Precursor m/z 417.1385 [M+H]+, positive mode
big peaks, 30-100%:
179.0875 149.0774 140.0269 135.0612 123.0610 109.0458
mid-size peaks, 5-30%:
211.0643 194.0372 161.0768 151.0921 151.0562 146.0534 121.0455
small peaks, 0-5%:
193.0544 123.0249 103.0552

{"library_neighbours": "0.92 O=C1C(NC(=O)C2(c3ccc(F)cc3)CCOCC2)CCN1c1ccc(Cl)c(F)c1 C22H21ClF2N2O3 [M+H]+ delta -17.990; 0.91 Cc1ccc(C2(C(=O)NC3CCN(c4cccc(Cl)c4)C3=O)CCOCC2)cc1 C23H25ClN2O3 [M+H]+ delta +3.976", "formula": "C22H22ClFN2O3", "precursor_ion": "C22H23ClFN2O3+", "fragments": "179.0875 C11H12FO+, 161.0768 C11H10F+, 151.0562 C9H8FO+, 149.0774 C10H10F+, 135.0612 C9H8F+, 123.0610 C8H8F+, 121.0455 C8H6F+, 109.0458 C7H6F+", "smiles": "C1CC(C(=O)NC2CCN(c3ccccc3Cl)C2=O)(c2ccc(F)cc2)CCO1", "instrument": "Bruker timsTOF Pro 2", "collision_energy": "40 eV", "ccs": "196.9"}
